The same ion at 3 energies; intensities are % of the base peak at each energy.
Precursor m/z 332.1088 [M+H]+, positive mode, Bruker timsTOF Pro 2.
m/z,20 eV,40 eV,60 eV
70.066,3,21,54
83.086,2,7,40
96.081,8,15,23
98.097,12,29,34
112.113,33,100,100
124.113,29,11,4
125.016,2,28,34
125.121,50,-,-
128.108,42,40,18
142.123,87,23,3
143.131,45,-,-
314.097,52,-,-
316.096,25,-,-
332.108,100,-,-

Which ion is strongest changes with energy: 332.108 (C15H23ClNO3S+) at the low end, 112.113 (C7H14N+) at the high end.
Which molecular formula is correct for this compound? C15H22ClNO3S
Annotation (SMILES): Cc1cccc(Cl)c1S(=O)(=O)N1CCCC(CCO)CC1
